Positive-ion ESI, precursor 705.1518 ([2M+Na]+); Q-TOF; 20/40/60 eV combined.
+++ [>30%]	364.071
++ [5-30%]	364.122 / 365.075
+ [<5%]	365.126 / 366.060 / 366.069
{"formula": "C15H14F3N3OS"}
